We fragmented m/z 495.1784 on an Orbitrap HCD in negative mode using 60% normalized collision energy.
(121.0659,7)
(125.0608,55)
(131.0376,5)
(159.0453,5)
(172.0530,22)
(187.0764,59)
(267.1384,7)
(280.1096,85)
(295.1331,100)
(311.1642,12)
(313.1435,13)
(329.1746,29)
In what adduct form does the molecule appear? [M+Cl]-
Neutral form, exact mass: 460.2097
Identify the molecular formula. C25H32O8
Precursor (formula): C25H32ClO8-
Annotation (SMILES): CC12C=CC(=O)C=C1CCC1C2C(O)CC2(C)C1CCC2(O)C(=O)COC(=O)CCC(=O)O
What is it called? Prednisolone hemisuccinate
